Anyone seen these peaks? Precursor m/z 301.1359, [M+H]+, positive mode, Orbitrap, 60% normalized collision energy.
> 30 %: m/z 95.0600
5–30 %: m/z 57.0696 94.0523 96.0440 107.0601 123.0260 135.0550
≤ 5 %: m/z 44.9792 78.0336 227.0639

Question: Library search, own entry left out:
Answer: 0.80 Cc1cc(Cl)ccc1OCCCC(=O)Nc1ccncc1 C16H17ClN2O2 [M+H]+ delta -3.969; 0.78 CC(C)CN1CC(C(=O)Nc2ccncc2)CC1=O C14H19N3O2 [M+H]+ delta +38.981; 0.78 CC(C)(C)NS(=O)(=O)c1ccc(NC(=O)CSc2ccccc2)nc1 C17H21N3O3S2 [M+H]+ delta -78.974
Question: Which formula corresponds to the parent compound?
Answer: C17H20N2OS
Question: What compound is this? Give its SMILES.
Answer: CC(C)(C)c1ccc(SCC(=O)Nc2ccccn2)cc1
Question: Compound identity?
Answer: 2-[(4-tert-butylphenyl)sulfanyl]-N-(pyridin-2-yl)acetamide
